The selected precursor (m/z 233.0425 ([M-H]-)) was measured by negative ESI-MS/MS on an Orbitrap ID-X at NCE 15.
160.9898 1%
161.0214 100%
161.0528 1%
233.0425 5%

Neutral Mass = 234.0504
Candidate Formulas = C8H11F5S (-1.6 ppm), C13H8F2O2 (+2.3 ppm), C10H9F3O3 (-2.6 ppm); 10 CHNOPSFCl formulas within 5 ppm
Formula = C10H9F3O3
Fragments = 161.0214 C7H4F3O-
Smiles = c1cc(OC(C)C(=O)O)ccc1C(F)(F)F
